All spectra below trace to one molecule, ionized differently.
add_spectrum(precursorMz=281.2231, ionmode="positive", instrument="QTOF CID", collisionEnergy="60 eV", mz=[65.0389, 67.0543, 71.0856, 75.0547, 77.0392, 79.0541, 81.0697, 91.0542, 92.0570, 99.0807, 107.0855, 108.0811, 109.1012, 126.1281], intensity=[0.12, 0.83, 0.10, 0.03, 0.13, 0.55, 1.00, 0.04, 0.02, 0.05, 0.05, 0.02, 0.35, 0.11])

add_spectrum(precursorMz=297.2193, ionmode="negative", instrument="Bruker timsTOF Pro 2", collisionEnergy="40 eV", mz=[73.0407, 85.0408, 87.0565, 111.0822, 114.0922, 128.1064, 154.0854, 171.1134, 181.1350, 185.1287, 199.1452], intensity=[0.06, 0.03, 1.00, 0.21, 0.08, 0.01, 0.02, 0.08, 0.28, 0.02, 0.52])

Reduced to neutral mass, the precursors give 298.2264 from 281.2231 as [M+H-H2O]+; 298.2266 from 297.2193 as [M-H]-.
FORMULA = C16H30N2O3
FRAGMENTS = from the [M-H]- precursor, 199.1452 C10H19N2O2-, 181.1350 C10H17N2O-, 171.1134 C8H15N2O2-, 111.0822 C7H11O-, 87.0565 C3H7N2O-
SMILES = CC(C)CCC(=O)NCC(=O)NCC1(O)CCCCCC1
